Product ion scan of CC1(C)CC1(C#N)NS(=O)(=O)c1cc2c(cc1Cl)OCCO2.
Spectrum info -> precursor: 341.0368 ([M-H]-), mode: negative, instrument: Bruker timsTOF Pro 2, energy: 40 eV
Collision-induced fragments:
              peak                m/z Relative intensity         assignment
===========================================================================
                 1             98.932               0.07
                 2            154.992               0.07         C5H3N2O2S-
                 3            155.981               0.03
                 4            169.007               0.08          C8H6ClO2-
                 5            232.968               1.00         C8H6ClO4S-
CCS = 250.8
